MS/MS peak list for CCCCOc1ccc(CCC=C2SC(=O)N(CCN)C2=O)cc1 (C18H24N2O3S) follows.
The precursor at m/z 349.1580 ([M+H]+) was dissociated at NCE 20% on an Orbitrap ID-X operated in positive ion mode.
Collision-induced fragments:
107.049; 133
163.112; 999
332.132; 139
349.158; 191
